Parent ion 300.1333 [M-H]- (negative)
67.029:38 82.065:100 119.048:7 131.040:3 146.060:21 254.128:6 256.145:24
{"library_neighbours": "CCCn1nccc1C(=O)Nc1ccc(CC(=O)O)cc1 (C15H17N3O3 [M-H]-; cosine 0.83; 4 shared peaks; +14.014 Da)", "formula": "C16H19N3O3", "fragments": "256.145 C15H18N3O-; 254.128 C15H16N3O-; 146.060 C9H8NO-; 67.029 C3H3N2-", "neutral_losses": "CO2 (carbon dioxide) to 256.145; CH2O2 (formic acid (or H2O + CO)) to 254.128", "groups": "carboxylic acid; amide; benzene ring; pyrazole", "smiles": "CCCn1nccc1C(=O)Nc1cccc(C(C)C(=O)O)c1", "instrument": "Bruker timsTOF Pro 2", "collision_energy": "40 eV", "ccs": "196.7"}
